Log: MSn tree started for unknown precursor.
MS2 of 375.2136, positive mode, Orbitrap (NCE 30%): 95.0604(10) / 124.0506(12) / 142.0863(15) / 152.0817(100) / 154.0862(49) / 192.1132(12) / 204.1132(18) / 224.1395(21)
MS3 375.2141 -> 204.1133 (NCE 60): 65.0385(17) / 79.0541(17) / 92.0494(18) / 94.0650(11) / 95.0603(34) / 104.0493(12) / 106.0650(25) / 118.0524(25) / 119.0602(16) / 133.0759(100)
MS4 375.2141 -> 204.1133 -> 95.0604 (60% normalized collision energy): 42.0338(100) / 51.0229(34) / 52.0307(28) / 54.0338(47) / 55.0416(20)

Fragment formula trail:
C18H27N6O3+ -(C7H13N3O2)-> C11H14N3O+ -(C6H7NO)-> C5H7N2+
- which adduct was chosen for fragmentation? [M+H]+
- Give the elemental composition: C18H26N6O3
- Inferred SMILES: CCOc1cc(NCC2CC(=O)N(CCOC)C2c2cnn(C)c2)ncn1
